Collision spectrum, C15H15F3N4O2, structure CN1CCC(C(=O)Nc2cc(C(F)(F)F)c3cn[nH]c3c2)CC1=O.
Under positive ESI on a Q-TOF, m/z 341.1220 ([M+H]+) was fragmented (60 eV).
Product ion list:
tall (above 30% of base peak): m/z 112.0766, 94.0659, 84.0814, 133.0637, 202.0594, 96.0453, 182.0535
medium (5-30%): m/z 122.0600, 140.0710, 82.0652, 201.0482, 136.0525
Ion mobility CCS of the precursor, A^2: 181.4
